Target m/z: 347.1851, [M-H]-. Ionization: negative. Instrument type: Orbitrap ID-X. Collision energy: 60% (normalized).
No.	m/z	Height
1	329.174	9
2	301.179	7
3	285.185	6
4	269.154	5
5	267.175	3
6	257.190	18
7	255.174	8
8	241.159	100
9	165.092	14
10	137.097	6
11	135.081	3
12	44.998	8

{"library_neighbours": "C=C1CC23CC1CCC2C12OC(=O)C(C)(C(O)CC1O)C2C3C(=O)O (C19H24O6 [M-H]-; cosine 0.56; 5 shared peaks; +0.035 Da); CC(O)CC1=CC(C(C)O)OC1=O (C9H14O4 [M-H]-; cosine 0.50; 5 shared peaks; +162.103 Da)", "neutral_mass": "348.1937", "candidate_formulas": "C18H30F2O2S (-3.1 ppm), C18H27F3O3 (+3.3 ppm), C20H28O5 (-3.7 ppm), C16H29F5S (+3.9 ppm); 16 CHNOPSFCl formulas within 5 ppm", "formula": "C20H28O5", "fragments": "257.190 C18H25O-, 241.159 C17H21O-, 165.092 C10H13O2-", "rdbe": "7", "class": "Terpene lactones", "smiles": "C=C1CC2(C(=O)O)CC1CCC2C1(C)CCCC2(C)C(=O)OC(O)C21"}
